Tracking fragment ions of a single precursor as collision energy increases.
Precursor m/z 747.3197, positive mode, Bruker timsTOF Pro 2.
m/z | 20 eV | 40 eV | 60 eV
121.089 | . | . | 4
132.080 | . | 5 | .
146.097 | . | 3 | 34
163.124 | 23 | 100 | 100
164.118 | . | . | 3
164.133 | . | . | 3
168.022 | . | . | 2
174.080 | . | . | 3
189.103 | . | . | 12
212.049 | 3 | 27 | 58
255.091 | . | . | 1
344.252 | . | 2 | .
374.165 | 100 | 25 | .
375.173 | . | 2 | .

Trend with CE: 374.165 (C18H24N5O2S+) dominant early, 163.124 (C10H15N2+) dominant late.
Adduct: [2M+H]+
Fragments: 374.165 C18H24N5O2S+, 212.049 C8H10N3O2S+, 189.103 C11H13N2O+, 163.124 C10H15N2+, 146.097 C10H12N+
Formula: C18H23N5O2S
Smiles: CN1CCN(C(=O)Nc2nnc(C3CCOCC3)s2)Cc2ccccc21
